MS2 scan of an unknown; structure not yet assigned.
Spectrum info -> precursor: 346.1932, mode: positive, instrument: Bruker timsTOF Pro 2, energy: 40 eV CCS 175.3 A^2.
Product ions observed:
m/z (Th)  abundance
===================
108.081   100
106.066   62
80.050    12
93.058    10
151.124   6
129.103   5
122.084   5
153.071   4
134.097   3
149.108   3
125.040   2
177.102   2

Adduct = [M+H]+
Precursor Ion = C19H25FN3O2+
Fragments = 153.071 C9H10FO+; 151.124 C9H15N2+; 129.103 C6H13N2O+; 122.084 C7H10N2+; 93.058 C6H7N+; 80.050 C5H6N+
Formula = C19H24FN3O2
Rdbe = 9
Groups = urea; benzene ring; pyridine; aryl fluoride
Name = 3-ethyl-1-[1-(2-fluorophenoxy)propan-2-yl]-3-[1-(pyridin-3-yl)ethyl]urea
Smiles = CCN(C(=O)NC(C)COc1ccccc1F)C(C)c1cccnc1
